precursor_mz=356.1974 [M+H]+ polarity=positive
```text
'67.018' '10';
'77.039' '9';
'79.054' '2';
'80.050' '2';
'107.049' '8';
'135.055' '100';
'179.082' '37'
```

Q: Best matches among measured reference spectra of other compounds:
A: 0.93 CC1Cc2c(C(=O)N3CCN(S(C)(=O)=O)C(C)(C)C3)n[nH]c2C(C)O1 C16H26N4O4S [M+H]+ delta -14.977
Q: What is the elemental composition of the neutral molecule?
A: C20H25N3O3
Q: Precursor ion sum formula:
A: C20H26N3O3+
Q: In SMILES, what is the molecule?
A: N1(C(=O)c2n[nH]c3c2CC(C)OC3C)Cc2ccccc2OC(C)(C)C1
Q: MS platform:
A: Bruker timsTOF Pro 2
Q: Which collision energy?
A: 60 eV
Q: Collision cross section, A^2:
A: 185.2
